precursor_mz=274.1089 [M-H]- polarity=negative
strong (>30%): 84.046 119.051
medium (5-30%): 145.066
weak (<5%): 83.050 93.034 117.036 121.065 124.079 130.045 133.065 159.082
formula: C15H17NO4
smiles: CC(NC(=O)C1(C(=O)O)CC1)C1COc2ccccc21
instrument: Bruker timsTOF Pro 2
collision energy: 40 eV
ccs: 168.1
